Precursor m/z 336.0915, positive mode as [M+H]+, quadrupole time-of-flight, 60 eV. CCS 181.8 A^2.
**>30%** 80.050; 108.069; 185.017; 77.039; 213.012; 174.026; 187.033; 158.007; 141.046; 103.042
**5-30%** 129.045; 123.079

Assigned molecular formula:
C17H13N5OS
Best-matching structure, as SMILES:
Cc1cc(Cn2cnc3c(-c4ccccc4)nsc3c2=O)ncn1
